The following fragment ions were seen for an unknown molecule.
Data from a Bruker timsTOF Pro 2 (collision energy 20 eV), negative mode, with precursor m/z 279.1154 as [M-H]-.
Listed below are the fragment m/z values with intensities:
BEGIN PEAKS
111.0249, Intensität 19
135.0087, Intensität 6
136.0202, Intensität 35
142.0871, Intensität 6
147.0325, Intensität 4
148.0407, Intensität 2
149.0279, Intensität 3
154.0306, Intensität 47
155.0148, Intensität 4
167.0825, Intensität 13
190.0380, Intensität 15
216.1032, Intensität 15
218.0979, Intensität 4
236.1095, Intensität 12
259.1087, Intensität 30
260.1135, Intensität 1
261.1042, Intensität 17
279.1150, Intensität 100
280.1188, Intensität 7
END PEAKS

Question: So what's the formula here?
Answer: C14H17FN2O3
Question: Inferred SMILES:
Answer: NC(=O)CN(C(=O)c1c(O)cccc1F)C1CCCC1
